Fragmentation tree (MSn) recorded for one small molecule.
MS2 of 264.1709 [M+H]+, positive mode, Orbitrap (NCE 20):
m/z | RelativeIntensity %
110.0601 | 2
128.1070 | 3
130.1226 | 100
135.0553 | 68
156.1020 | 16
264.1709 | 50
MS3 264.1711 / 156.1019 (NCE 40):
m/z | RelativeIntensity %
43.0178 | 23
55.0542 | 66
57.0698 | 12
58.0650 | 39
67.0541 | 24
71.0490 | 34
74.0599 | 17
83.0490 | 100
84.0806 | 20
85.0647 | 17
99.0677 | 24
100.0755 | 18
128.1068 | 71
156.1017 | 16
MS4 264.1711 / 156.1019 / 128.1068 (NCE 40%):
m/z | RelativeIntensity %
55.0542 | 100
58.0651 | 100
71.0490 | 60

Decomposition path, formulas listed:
C14H22N3O2+, minus C6H8N2 gives C8H14NO2+, minus CO gives C7H14NO+
Formula	C14H21N3O2
Smiles	CCN(CC1CCCO1)C(=O)Nc1ccncc1C
